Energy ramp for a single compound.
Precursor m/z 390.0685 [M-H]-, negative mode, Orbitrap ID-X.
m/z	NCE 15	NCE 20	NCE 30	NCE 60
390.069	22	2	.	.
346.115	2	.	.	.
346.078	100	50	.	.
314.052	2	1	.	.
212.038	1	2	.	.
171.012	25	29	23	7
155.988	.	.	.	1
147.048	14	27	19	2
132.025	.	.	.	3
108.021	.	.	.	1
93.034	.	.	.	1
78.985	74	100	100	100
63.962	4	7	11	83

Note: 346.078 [C14H20NO5S2-] is the top peak at low CE, replaced by 78.985 [CH3O2S-] once the energy is high.
fragments: 346.078 C14H20NO5S2-, 171.012 C7H7O3S-, 147.048 C6H11O2S-, 78.985 CH3O2S-, 63.962 O2S-
formula: C15H21NO7S2
smiles: COc1ccc(S(=O)(=O)N2CCCC(S(C)(=O)=O)CC2)cc1C(=O)O
